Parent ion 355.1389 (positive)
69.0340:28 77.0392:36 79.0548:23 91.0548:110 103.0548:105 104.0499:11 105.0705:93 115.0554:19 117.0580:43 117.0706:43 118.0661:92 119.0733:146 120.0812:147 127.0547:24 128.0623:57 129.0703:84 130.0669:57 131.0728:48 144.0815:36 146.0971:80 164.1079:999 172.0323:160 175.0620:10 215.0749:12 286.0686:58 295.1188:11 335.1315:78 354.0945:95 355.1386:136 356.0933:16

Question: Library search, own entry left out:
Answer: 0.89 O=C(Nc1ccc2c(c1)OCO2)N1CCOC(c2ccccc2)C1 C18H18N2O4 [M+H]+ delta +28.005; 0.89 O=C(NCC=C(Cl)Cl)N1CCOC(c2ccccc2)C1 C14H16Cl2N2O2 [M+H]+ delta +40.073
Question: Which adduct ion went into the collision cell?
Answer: [M+H]+
Question: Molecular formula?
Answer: C16H17F3N4O2
Question: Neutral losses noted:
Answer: FH (hydrogen fluoride) to 335.1315
Question: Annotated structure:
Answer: C1(c2ccccc2)CN(C(=O)Nc2cn(C)nc2C(F)(F)F)CCO1
Question: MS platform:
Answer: Bruker timsTOF Pro 2
Question: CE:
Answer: 20/40/60 eV combined
Question: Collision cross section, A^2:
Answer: 180.6
